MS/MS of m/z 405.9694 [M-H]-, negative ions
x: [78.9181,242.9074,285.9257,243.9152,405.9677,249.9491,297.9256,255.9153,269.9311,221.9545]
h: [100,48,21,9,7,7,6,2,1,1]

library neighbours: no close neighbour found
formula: C14H15BrClNO6
precursor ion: C14H14BrClNO6-
class: Organic oxygen compounds > Organooxygen compounds > Carbohydrates and carbohydrate conjugates
groups: alcohol; glycoside; benzene ring; indole; aryl chloride; aryl bromide
smiles: OCC1OC(Oc2c[nH]c3ccc(Br)c(Cl)c23)C(O)C(O)C1O
name: X-Gal
instrument: Orbitrap ID-X
collision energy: NCE 20/30/60 merged
